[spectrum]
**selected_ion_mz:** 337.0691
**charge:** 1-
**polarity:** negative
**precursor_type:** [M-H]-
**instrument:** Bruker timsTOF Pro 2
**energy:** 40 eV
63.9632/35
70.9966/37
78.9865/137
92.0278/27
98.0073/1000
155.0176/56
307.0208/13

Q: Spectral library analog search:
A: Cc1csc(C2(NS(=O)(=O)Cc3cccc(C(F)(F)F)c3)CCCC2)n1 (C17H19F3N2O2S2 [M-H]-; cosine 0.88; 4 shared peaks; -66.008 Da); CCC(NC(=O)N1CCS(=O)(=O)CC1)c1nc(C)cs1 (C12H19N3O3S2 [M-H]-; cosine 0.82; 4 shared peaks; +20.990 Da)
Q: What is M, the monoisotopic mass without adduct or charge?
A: 338.0759
Q: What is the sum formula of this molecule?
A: C15H18N2O3S2
Q: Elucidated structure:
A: Cc1csc(C(C)(C)NC(=O)c2cccc(S(C)(=O)=O)c2)n1
